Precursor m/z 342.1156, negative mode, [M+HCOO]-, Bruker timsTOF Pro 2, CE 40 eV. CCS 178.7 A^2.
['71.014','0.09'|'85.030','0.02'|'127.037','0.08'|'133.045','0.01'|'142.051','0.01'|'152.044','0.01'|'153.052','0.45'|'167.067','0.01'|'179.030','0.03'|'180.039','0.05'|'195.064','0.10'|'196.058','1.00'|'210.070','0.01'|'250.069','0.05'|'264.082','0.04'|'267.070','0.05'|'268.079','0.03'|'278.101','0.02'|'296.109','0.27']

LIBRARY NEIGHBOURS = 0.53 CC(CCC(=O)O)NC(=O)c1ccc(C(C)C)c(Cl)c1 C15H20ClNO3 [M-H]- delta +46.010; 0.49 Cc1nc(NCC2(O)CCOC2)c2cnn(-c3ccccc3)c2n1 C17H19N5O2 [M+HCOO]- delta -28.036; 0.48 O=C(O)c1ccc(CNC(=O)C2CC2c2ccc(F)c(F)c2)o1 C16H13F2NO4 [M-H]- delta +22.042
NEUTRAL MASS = 297.1176
FORMULA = C15H17F2NO3
FRAGMENTS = 296.109 C15H16F2NO3-; 264.082 C14H12F2NO2-; 250.069 C13H10F2NO2-; 196.058 C10H8F2NO-; 195.064 C11H9F2O-; 153.052 C9H7F2-; 127.037 C7H5F2-; 71.014 C3H3O2-
RDBE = 7
SMILES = O=C(NCC1(O)CCOC1)C1CC1c1ccc(F)c(F)c1
